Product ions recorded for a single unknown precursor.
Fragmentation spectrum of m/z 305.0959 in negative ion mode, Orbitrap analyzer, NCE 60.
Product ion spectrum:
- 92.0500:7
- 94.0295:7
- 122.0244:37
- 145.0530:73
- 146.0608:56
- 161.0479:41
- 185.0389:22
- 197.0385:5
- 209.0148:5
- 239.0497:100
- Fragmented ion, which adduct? [M-H]-
- Formula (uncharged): C15H18N2O3S
- Candidate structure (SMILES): C12C=CC(C1)C(C(=O)Nc1ccc(S(=O)(=O)NC)cc1)C2
